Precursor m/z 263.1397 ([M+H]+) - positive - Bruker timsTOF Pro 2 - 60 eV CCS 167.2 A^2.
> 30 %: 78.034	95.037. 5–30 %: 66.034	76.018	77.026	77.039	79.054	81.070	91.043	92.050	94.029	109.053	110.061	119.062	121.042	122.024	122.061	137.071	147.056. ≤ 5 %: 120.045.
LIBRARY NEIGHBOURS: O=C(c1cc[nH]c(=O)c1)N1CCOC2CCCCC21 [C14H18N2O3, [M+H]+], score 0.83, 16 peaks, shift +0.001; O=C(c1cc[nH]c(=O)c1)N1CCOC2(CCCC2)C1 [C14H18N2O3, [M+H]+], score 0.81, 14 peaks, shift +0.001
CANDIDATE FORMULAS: C11H19FN2O4 (-1.8 ppm), C14H18N2O3 (+2.6 ppm), C12H20F2N2S (+3.4 ppm), C13H23ClO3 (-4.4 ppm), C9H19ClN6O (+5.9 ppm); 13 CHNOPSFCl formulas within 10 ppm
FORMULA: C14H18N2O3
FRAGMENTS: 109.053 C6H7NO+; 95.037 C5H5NO+; 94.029 C5H4NO+; 92.050 C6H6N+; 78.034 C5H4N+
RDBE: 7
GROUPS: amide, pyridine, morpholine
SMILES: O=c1cc(C(=O)N2CCOCC23CCCC3)cc[nH]1
